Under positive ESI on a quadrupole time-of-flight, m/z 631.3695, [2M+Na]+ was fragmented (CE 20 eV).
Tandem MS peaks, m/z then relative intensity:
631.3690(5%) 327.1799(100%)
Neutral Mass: 304.1899
Formula: C16H24N4O2
Fragments: 327.1799 C16H24N4NaO2+
